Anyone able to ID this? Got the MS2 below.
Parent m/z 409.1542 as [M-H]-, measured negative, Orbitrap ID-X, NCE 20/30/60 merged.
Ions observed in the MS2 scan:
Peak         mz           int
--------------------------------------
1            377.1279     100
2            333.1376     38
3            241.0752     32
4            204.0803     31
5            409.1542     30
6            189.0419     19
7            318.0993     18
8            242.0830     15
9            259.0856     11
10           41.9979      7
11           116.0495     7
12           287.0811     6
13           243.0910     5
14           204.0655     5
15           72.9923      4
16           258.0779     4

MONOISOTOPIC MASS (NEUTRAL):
410.1630
Assign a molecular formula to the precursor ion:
C26H21N2O3-
Which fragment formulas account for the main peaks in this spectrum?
377.1279 C25H17N2O2-, 333.1376 C24H17N2-, 318.0993 C19H14N2O3-, 259.0856 C17H11N2O-, 241.0752 C17H9N2-, 204.0803 C15H10N-, 189.0419 C10H7NO3-, 41.9979 CNO-
The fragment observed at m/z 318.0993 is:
C19H14N2O3-
Mass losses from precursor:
CH4O (methanol) to 377.1279
Class-specific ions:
41.9979 = cyanate
Assigned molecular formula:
C26H22N2O3
Q: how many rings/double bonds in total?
17
So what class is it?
Amino acids, peptides, and analogues
Which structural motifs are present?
ester, amide, methoxy, benzene ring, pyridine
SMILES:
COC(=O)C(Cc1ccccc1)NC(=O)c1cc(-c2ccccc2)nc2ccccc12
